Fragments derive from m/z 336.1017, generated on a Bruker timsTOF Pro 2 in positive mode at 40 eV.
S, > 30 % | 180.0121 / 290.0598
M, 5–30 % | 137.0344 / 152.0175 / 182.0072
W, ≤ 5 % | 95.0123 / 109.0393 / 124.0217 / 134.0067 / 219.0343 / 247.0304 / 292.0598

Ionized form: [M+H]+. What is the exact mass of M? 335.0940. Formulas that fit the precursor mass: C23H13NO2 (-0.6 ppm), C15H17N3O4S (+1.3 ppm), C13H19FNO6P (+3.0 ppm), C17H18ClNO4 (+5.9 ppm); 75 CHNOPSFCl formulas within 10 ppm. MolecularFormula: C15H17N3O4S. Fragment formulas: 290.0598 C13H12N3O3S+; 180.0121 C8H6NO2S+; 152.0175 C7H6NOS+; 137.0344 C6H5N2O2+. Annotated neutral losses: C2H6O (ethanol) to 290.0598. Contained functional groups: ester, amide, thiophene. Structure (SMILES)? CCOC(=O)c1c(NC(=O)c2ccc(=O)n(C)n2)sc(C)c1C.
